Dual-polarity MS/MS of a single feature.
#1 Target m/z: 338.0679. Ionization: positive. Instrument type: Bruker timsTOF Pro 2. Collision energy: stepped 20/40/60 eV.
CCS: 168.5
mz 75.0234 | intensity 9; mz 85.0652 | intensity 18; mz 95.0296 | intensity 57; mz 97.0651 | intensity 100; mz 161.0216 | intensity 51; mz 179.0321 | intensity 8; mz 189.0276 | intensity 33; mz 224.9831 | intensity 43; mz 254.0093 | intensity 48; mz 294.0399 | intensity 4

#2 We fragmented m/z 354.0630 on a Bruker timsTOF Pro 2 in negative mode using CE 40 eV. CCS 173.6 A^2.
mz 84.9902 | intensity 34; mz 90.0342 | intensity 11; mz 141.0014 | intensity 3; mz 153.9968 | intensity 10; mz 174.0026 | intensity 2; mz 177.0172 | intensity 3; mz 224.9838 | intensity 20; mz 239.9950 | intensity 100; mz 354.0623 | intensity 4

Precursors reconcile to 355.0712 from 338.0679 as [M+H-H2O]+; 355.0703 from 354.0630 as [M-H]-.
- What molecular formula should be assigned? C13H16F3NO5S
- Assign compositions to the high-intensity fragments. from the [M+H-H2O]+ precursor, 254.0093 C8H7F3NO3S+, 224.9831 C7H4F3O3S+, 161.0216 C7H4F3O+, 97.0651 C6H9O+, 85.0652 C5H9O+
- Which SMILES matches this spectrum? c1ccc(OC(F)(F)F)cc1S(=O)(=O)NCC1(O)CCOC1C
- Name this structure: N-[(3-hydroxy-2-methyloxolan-3-yl)methyl]-3-(trifluoromethoxy)benzene-1-sulfonamide
